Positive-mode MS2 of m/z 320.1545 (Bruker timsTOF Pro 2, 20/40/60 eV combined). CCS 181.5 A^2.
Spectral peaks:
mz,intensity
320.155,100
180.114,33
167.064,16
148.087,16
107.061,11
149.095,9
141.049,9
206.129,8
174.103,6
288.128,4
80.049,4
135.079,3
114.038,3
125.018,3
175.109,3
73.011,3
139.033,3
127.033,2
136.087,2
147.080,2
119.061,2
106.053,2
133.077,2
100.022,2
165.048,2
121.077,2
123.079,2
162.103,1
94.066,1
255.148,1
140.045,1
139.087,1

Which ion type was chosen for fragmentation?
[M+H]+
Elemental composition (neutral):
C15H21N5OS
Does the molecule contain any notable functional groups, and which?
methoxy, aniline nitrogen, piperazine, thiazole, pyrimidine
Identify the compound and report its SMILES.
COCc1nc(C)cc(N2CCN(c3nc(C)cs3)CC2)n1
